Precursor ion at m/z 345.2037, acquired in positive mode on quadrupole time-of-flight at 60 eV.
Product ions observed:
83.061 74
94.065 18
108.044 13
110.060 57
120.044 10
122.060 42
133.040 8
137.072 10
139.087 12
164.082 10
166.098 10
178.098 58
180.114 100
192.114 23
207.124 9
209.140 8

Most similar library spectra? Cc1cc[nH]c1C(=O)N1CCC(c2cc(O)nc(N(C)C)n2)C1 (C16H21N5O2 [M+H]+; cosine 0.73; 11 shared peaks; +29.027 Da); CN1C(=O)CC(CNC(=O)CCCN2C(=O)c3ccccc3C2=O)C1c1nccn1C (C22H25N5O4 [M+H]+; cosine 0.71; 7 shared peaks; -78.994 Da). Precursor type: [M+H]+. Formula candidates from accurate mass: C17H24N6O2 (+1.0 ppm), C11H30Cl2N8 (-1.8 ppm), C12H25ClN10 (+3.5 ppm), C16H28N2O6 (+4.9 ppm), C12H22F2N10 (-9.5 ppm); 36 CHNOPSFCl formulas within 10 ppm. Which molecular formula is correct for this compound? C17H24N6O2. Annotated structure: Cc1cnn(CCC(=O)N2CCC(c3cc(O)nc(N(C)C)n3)C2)c1.
